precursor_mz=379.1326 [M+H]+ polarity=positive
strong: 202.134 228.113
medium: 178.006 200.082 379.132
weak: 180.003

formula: C21H19ClN4O
groups: amide, aniline nitrogen, nitrile, benzene ring, indole, aryl chloride
smiles: N#Cc1ccccc1N1CCCN(C(=O)c2cc3cc(Cl)ccc3[nH]2)CC1
instrument: Bruker timsTOF Pro 2
collision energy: 20 eV
ccs: 189.4
